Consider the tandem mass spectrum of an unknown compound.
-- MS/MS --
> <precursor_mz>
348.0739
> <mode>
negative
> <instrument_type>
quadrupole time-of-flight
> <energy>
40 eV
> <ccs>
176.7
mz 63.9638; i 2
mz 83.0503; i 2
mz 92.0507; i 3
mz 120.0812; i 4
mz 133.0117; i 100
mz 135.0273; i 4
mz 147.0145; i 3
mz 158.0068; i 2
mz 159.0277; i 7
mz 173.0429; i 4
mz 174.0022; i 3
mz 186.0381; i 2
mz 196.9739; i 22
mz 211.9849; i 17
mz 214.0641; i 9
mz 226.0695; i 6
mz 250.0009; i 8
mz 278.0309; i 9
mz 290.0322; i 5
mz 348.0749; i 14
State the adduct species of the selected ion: [M-H]-
Q: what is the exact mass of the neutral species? 349.0806
Ion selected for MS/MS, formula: C17H18NO3S2-
Which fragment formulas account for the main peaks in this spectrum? 211.9849 C8H6NO2S2-; 196.9739 C8H5O2S2-; 133.0117 C8H5S-
Give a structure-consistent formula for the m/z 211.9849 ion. C8H6NO2S2-
Assign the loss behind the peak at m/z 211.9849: C9H12O
Provide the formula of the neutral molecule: C17H19NO3S2
Double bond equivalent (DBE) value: 9
Identify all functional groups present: sulfonamide, benzene ring, thiophene
SMILES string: O=S(=O)(NC1C2CCOC2C12CCC2)c1csc2ccccc12
